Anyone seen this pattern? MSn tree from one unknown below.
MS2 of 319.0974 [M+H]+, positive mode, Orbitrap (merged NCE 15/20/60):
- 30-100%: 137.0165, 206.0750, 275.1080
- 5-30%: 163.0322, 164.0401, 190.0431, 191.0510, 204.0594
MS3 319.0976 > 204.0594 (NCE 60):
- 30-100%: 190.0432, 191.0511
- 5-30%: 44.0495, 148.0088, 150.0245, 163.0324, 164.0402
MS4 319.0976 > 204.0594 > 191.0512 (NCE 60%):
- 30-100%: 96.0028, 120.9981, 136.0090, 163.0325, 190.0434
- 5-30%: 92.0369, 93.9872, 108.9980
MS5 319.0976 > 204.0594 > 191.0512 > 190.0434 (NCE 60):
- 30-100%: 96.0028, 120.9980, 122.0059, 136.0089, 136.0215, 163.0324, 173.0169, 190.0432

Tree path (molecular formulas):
C13H15N6O2S+ -(C3H5N3O2)-> C10H10N3S+ -(CH)-> C9H9N3S+ -(H)-> C9H8N3S+
Identify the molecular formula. C13H14N6O2S
Proposed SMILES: CCc1cc2c(NCCn3cc(C(=O)O)nn3)ncnc2s1
